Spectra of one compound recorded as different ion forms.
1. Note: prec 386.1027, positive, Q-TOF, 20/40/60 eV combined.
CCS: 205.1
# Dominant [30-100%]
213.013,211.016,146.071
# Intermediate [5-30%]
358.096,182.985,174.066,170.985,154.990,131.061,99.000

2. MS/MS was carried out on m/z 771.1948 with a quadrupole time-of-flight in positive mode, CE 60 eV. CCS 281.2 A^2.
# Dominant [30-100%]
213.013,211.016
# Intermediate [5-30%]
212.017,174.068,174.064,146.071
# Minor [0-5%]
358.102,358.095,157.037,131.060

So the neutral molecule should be 385.0954 from 386.1027 as [M+H]+; 385.0938 from 771.1948 as [2M+H]+.
Neutral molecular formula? C18H16ClN5O3. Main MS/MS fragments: from the [2M+H]+ precursor, 211.016 C10H8ClO3+. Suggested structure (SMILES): Cc1c(NC(=O)c2cc(Cl)c3c(c2)OCCCO3)cccc1-n1cnnn1. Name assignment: 9-chloro-N-[2-methyl-3-(1H-1,2,3,4-tetrazol-1-yl)phenyl]-3,4-dihydro-2H-1,5-benzodioxepine-7-carboxamide.
